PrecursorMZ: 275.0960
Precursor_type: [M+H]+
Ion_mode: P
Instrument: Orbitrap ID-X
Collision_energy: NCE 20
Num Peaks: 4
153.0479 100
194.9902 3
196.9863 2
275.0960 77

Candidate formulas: C13H14N4OS (-0.4 ppm), C10H12F2N4O3 (+3.6 ppm), C8H18O10 (-4.6 ppm), C10H21ClFO3P (-5.0 ppm); 16 CHNOPSFCl formulas within 5 ppm. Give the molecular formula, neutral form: C13H14N4OS. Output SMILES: Nc1nc2c(s1)CC(NC(=O)c1ccncc1)CC2.
